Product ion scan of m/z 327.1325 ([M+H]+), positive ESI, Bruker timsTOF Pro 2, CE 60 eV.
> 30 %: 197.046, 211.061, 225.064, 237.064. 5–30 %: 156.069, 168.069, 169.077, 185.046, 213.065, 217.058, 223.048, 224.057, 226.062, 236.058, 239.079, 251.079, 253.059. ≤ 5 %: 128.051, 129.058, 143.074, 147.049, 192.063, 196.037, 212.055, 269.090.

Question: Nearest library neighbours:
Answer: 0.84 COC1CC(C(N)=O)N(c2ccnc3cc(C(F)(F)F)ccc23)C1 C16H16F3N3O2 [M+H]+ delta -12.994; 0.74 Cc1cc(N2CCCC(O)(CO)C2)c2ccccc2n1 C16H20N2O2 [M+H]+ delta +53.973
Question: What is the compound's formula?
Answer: C16H17F3N2O2
Question: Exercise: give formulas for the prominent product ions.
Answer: 239.079 C12H10F3N2+; 237.064 C12H8F3N2+; 225.064 C11H8F3N2+; 224.057 C11H7F3N2+; 197.046 C10H6F3N+
Question: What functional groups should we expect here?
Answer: alcohol, methoxy, benzene ring, pyridine, pyrrolidine, trifluoromethyl
Question: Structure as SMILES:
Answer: COC1CC(CO)N(c2ccnc3cc(C(F)(F)F)ccc23)C1
